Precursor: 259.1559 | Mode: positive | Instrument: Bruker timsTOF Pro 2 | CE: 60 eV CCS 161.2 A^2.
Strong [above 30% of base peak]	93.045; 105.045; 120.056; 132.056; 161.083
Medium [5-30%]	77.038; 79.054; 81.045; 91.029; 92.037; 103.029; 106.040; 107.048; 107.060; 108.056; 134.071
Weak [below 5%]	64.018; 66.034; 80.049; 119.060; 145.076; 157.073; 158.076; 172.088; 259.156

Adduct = [M+H]+
Formula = C14H18N4O
Groups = pyrrolidine, pyrimidine
Smiles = Cc1nc(N2CCC3(CCOC3)C2)c2cc[nH]c2n1
Name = 7-{2-methyl-7H-pyrrolo[2,3-d]pyrimidin-4-yl}-2-oxa-7-azaspiro[4.4]nonane
